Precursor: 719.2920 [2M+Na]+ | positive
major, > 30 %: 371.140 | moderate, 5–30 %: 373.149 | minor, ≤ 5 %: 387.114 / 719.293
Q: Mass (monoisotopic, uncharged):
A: 348.1508
Q: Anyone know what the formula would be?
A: C18H24N2O3S
Q: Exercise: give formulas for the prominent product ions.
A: 371.140 C18H24N2NaO3S+
Q: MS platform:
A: Bruker timsTOF Pro 2
Q: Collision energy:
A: 20 eV
Q: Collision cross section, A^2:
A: 268.6
